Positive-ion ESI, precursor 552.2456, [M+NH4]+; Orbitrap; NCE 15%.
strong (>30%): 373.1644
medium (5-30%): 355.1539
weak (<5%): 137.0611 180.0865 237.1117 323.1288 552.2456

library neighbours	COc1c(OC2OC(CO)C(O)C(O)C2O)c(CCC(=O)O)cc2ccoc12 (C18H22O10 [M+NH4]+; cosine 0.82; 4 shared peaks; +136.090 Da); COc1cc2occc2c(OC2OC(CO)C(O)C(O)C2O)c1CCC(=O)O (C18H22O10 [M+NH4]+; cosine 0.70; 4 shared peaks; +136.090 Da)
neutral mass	534.2101
formula	C27H34O11
fragments	373.1644 C21H25O6+; 355.1539 C21H23O5+
class	Lignan glycosides
np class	Shikimates and Phenylpropanoids; Lignans; Dibenzylbutyrolactone lignans
smiles	COc1ccc(CC2C(=O)OCC2Cc2ccc(OC3OC(CO)C(O)C(O)C3O)c(OC)c2)cc1OC
name	Styraxlignolide f
